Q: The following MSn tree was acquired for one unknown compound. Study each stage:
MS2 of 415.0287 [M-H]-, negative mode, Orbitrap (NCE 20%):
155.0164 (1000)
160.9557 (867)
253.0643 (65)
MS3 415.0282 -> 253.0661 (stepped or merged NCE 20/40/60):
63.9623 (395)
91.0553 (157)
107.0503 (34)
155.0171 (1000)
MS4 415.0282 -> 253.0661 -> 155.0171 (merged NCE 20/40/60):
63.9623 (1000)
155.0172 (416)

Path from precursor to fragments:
C17H17Cl2N2O4S- -(C6H4Cl2O)-> C11H13N2O3S- -(C4H6N2O)-> C7H7O2S-
{"formula": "C17H18Cl2N2O4S", "smiles": "Cc1ccc(S(=O)(=O)NNC(=O)CCCOc2ccc(Cl)cc2Cl)cc1"}
